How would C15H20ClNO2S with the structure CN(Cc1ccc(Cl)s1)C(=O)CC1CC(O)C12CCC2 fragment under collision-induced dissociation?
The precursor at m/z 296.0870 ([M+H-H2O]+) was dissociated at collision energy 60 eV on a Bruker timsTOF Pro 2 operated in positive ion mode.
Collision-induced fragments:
strong (>30%): 130.9722 [C5H4ClS+]
medium (5-30%): 78.9407 86.9995 94.9953 [C5H3S+] 96.0031 [C5H4S+]
weak (<5%): 68.9792
CCS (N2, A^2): 167.2
